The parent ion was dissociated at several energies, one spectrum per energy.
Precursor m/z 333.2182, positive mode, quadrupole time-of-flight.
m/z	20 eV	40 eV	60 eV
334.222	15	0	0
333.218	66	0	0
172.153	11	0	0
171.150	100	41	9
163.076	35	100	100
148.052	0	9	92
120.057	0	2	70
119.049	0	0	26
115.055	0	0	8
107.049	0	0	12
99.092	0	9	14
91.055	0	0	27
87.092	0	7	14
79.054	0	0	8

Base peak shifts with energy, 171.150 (C9H19N2O+) first, then 163.076 (C10H11O2+) at the top of the ramp.
adduct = [M+H]+
fragments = 171.150 C9H19N2O+; 163.076 C10H11O2+; 148.052 C9H8O2+; 120.057 C8H8O+; 119.049 C8H7O+; 107.049 C7H7O+; 99.092 C5H11N2+; 91.055 C7H7+
formula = C19H28N2O3
smiles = CC(C)c1ccc(C(=O)N2CCN(C3CCOCC3)CC2)c(O)c1
